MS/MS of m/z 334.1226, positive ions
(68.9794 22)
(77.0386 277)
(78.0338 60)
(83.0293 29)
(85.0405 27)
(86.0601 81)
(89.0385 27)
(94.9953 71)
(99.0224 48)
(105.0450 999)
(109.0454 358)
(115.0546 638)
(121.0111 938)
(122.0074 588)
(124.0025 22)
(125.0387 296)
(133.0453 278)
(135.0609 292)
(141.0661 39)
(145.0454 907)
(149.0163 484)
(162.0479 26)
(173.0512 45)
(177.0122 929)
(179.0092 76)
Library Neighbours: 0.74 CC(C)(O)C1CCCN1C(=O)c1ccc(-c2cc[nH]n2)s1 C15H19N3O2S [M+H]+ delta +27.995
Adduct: [M+H]+
Neutral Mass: 333.1147
Formula: C16H19N3O3S
Fragments: 177.0122 C8H5N2OS+, 149.0163 C7H5N2S+, 94.9953 C5H3S+, 86.0601 C4H8NO+
Smiles: O=C(NC(C(=O)O)C1CCCCC1)c1ccc(-c2cc[nH]n2)s1
Instrument: Bruker timsTOF Pro 2
Collision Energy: 60 eV
Ccs: 180.1
